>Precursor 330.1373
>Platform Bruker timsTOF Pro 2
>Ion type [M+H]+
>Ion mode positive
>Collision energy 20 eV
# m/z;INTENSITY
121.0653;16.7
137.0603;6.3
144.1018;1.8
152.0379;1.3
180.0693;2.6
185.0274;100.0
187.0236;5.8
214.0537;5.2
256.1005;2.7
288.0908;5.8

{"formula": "C15H23NO5S", "groups": "ester, methoxy, sulfonamide, benzene ring", "smiles": "CCOC(=O)CN(C(C)C)S(=O)(=O)c1ccc(OC)cc1C"}
